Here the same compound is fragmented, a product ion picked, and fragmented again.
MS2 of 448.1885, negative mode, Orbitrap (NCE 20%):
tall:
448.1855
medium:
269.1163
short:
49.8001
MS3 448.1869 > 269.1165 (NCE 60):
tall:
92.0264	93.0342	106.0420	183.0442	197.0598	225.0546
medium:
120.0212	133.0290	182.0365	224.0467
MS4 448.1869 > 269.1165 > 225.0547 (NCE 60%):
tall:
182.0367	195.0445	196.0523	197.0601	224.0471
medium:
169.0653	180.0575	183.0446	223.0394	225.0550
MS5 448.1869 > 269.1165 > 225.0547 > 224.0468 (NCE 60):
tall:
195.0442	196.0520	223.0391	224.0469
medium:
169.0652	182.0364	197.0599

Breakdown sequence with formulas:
C25H26N3O5- -(C10H11O3)-> C15H15N3O2- -(C3H8)-> C12H7N3O2- -(H)-> C12H6N3O2-
How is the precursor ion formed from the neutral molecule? [M-H]-
Determine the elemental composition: C25H27N3O5
Q: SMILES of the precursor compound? C(C)COc1ccc(C(O)=C2C(=O)C(=O)N(CCCn3ccnc3)C2c2ccc(C)o2)cc1
